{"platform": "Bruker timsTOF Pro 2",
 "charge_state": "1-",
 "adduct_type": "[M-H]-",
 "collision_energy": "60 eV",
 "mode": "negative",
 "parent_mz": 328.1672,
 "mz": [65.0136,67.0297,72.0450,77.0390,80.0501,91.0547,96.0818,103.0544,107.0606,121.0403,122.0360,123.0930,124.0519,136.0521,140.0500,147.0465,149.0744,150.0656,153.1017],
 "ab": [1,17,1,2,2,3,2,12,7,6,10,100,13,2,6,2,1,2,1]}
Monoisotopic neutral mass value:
329.1739
Can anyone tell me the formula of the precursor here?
C18H22N3O3-
Peak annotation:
124.0519 C5H6N3O-, 123.0930 C7H11N2-, 67.0297 C3H3N2-
How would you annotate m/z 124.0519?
C5H6N3O-
From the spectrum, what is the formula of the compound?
C18H23N3O3
What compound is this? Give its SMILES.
CN(C(=O)c1cnn(C(C)(C)C)c1)C(Cc1ccccc1)C(=O)O
